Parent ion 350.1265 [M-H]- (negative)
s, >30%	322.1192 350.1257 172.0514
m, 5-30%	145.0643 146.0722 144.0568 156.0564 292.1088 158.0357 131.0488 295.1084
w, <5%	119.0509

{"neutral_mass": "351.1331", "candidate_formulas": "C18H17N5O3 (+1.8 ppm), C8H24ClFN7O3P (-3.7 ppm), C12H25ClF3N3OS (-6.0 ppm), C18H20ClF2N3 (+6.8 ppm); 66 CHNOPSFCl formulas within 10 ppm", "formula": "C18H17N5O3", "smiles": "O=C(Nc1cccc(-n2cnnn2)c1C)c1ccc2c(c1)OCCCO2", "name": "N-[2-methyl-3-(1H-1,2,3,4-tetrazol-1-yl)phenyl]-3,4-dihydro-2H-1,5-benzodioxepine-7-carboxamide", "instrument": "Bruker timsTOF Pro 2", "collision_energy": "20/40/60 eV combined", "ccs": "189.7"}
